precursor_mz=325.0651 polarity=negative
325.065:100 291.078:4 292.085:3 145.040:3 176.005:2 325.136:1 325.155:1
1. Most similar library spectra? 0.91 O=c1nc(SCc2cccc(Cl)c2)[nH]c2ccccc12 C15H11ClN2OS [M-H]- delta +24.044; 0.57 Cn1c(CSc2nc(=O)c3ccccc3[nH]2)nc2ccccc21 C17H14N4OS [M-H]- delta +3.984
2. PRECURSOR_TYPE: [M-H]-
3. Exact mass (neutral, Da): 326.0725
4. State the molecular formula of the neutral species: C17H14N2O3S
5. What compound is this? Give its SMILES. COC(=O)c1ccc(CSc2nc(=O)c3ccccc3[nH]2)cc1
6. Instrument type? Orbitrap ID-X
7. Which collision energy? NCE 20
